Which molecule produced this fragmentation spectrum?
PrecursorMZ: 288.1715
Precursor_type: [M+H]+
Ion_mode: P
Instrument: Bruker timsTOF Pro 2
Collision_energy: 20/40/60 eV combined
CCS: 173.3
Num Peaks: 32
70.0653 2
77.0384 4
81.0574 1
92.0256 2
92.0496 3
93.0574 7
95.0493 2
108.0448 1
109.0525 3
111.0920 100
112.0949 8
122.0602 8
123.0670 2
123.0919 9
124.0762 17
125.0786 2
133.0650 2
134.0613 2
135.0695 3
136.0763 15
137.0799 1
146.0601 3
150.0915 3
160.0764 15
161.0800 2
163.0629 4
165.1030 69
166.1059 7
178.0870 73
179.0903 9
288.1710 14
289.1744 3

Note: [M+H]+ assumed; M = 288.1715 - 1.0073 = 287.1642 Da.
Candidate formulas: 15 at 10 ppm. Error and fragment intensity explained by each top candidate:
C16H21N3O2 +2.9 ppm, 90%
C11H22ClN7 +5.9 ppm, 86%
C9H18FN9O +8.3 ppm, 70%
The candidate C16H21N3O2 wins on explained fragment intensity; error +2.9 ppm, RDBE 8.
Interpretation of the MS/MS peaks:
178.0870 C10H12NO2+, loss of C6H10N2
165.1030 C9H13N2O+, loss of C7H9NO
160.0764 C10H10NO+, loss of C6H12N2O
124.0762 C7H10NO+, loss of C9H12N2O
111.0920 C6H11N2+, loss of C10H11NO2
Candidate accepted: COc1ccc(NC(=O)CCn2nc(C)c(C)c2C)cc1, C16H21N3O2.
